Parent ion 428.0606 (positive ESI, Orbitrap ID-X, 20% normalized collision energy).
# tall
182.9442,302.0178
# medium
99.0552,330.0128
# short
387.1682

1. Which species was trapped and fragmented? [M+H]+
2. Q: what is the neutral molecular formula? C20H18BrN3O3
3. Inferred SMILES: Cc1cc(NC(=O)C(Cc2ccccc2)NC(=O)c2ccccc2Br)no1
